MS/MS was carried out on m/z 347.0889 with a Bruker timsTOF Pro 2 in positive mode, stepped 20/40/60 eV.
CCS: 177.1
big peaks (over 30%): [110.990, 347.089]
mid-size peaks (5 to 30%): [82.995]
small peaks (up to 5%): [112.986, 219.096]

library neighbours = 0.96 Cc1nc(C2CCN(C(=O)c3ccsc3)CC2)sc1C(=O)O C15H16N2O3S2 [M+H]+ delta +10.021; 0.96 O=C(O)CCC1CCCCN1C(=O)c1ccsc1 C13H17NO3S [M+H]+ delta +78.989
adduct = [M+H]+
formula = C17H18N2O2S2
precursor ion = C17H19N2O2S2+
smiles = C(=O)(c1ccsc1)N1CC2CCCN(C(=O)c3ccsc3)C2C1
name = (4aS,7aS)-1,6-bis(thiophene-3-carbonyl)-octahydro-1H-pyrrolo[3,4-b]pyridine
